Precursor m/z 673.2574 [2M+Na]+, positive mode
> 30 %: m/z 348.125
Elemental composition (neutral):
C16H23NO4S
Precursor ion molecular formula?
C32H46N2NaO8S2+
Assign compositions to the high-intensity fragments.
348.125 C16H23NNaO4S+
Instrument:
Bruker timsTOF Pro 2
Which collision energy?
20 eV
Collision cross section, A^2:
254.0
